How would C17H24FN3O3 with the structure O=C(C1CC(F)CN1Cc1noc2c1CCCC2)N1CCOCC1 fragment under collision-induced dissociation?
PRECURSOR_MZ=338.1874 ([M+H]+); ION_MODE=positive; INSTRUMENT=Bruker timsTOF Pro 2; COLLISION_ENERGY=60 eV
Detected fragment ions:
```text
80.051, 100
79.055, 56
100.076, 50 C5H10NO+
81.071, 37
77.040, 35
185.108, 32 C9H14FN2O+
136.077, 31
91.055, 30
```
Ion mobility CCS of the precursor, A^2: 176.7
